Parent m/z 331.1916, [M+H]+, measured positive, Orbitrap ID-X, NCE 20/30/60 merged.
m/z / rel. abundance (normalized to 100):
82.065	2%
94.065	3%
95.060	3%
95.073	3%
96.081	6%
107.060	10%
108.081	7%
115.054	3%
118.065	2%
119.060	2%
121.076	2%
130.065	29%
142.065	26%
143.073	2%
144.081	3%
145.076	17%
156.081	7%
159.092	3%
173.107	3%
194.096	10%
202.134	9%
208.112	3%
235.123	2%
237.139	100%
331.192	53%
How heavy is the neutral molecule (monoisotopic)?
330.1844
What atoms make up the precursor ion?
C21H23N4+
Propose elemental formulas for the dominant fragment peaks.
237.139 C16H17N2+; 145.076 C9H9N2+; 142.065 C10H8N+; 130.065 C9H8N+; 107.060 C6H7N2+
Which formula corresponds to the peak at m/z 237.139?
C16H17N2+
Precursor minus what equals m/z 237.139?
C5H6N2
MolecularFormula:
C21H22N4
Hydrogen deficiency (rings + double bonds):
13
Which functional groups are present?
tertiary amine, aniline nitrogen, benzene ring, pyridine, pyrrolidine
What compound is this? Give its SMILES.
c1ccc(N2CC3CCN(Cc4ccnc5ccccc45)C3C2)nc1
